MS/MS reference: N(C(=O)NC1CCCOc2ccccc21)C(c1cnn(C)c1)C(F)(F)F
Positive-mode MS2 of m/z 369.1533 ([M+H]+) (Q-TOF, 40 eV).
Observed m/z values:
83.060 (4)
91.054 (37)
107.049 (10)
119.049 (2)
119.086 (18)
129.070 (3)
132.057 (5)
147.081 (100)
163.048 (18)
Ion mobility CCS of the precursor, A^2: 179.6
